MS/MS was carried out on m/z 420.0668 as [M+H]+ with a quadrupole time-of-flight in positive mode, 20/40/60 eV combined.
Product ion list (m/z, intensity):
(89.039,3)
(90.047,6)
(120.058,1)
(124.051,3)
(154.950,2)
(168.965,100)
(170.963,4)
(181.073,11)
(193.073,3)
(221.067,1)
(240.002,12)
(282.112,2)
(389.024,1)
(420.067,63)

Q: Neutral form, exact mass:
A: 419.0593
Q: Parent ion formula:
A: C17H19BrN5O3+
Q: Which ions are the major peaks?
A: 240.002 C10H11BrNO+; 193.073 C8H9N4O2+; 181.073 C7H9N4O2+; 168.965 C7H6Br+; 90.047 C7H6+
Q: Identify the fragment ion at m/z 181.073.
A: C7H9N4O2+
Q: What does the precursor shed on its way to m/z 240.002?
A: C7H8N4O2
Q: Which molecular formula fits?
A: C17H18BrN5O3
Q: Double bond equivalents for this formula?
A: 11
Q: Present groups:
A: amide; benzene ring; imidazole; pyrimidine; aryl bromide
Q: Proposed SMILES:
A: CN(Cc1ccc(Br)cc1)C(=O)Cn1cnc2c1c(=O)n(C)c(=O)n2C
Q: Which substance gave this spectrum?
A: N-[(4-bromophenyl)methyl]-2-(1,3-dimethyl-2,6-dioxo-2,3,6,7-tetrahydro-1H-purin-7-yl)-N-methylacetamide
